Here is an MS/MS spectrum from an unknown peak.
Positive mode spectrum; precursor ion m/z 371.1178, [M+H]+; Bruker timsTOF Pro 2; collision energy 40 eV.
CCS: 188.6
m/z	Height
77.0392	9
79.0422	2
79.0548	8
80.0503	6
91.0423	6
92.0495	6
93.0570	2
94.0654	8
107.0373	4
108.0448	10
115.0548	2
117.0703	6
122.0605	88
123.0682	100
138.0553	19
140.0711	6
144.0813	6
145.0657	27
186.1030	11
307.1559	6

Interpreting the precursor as [M+H]+ gives M = 371.1178 - 1.0073, i.e. 370.1105 Da.
124 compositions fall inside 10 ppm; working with C18H18N4O3S (+1.5 ppm; RDBE 12).
Taking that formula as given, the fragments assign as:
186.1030 C11H12N3+, loss of C7H7NO3S
122.0605 C7H8NO+, loss of C11H11N3O2S
117.0703 C9H9+, loss of C9H10N4O3S
108.0448 C6H6NO+, loss of C12H13N3O2S
94.0654 C6H8N+, loss of C12H11N3O3S
92.0495 C6H6N+, loss of C12H13N3O3S
91.0423 C6H5N+, loss of C12H14N3O3S
80.0503 C5H6N+, loss of C13H13N3O3S
77.0392 C6H5+, loss of C12H14N4O3S; phenyl
Bond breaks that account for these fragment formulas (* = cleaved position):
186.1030 *c1nc(-c2ccc3c(c2)CCC3)n[nH]1
122.0605 *Cc1cccc(OC)n1
117.0703 *c1ccc2c(c1)CCC2
108.0448 *c1cccc(OC)n1
The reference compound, COc1cccc(CS(=O)(=O)c2nc(-c3ccc4c(c3)CCC4)n[nH]2)n1, has the formula C18H18N4O3S.
